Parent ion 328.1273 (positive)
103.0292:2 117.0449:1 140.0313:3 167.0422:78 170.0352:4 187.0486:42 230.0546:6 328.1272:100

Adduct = [M+H]+
Formula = C15H16F3N3O2
Smiles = O=C(NC1CCC(O)CC1)c1c(C(F)(F)F)nc2ccccn12
Instrument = Bruker timsTOF Pro 2
Collision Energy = stepped 20/40/60 eV
Ccs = 173.1
